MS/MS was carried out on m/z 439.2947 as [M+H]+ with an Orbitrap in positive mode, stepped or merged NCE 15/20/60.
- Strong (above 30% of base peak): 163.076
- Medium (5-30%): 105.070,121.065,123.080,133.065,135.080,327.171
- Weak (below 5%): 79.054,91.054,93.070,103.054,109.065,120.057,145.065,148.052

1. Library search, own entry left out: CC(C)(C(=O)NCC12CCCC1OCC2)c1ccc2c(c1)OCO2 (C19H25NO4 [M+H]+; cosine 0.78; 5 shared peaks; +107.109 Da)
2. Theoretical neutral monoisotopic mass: 438.2882
3. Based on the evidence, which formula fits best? C27H38N2O3
4. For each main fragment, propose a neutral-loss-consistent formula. 163.076 C10H11O2+, 133.065 C9H9O+, 121.065 C8H9O+
5. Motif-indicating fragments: 91.054 = benzyl/tropylium
6. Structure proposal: C(C)c1c(OC)cccc1C(=O)NN(C(=O)c1cc(C)cc(C)c1)C(CCC)C(C)(C)C
7. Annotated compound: Veledimex
